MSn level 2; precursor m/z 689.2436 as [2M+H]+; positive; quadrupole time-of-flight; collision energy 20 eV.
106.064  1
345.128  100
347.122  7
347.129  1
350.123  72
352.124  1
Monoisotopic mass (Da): 344.1195
Which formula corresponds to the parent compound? C18H20N2O3S
What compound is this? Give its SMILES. CC(=O)N1CCCc2ccc(S(=O)(=O)Nc3ccc(C)cc3)cc21
